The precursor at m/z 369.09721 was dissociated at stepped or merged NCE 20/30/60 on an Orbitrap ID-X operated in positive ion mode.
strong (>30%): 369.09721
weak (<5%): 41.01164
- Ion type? [M+Na]+
- So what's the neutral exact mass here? 346.1084
- So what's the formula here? C18H19ClN2O3
